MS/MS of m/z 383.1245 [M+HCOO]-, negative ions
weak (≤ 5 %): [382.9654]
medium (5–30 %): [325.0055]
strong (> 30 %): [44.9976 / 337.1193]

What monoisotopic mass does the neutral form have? 338.1267. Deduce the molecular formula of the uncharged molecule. C19H18N2O4. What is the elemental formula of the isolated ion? C20H19N2O6-. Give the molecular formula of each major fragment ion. 337.1193 C19H17N2O4-. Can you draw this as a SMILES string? COc1cc(OC)cc(C(=O)NCc2ccc(-c3ccoc3)nc2)c1. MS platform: Orbitrap ID-X. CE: NCE 15%.
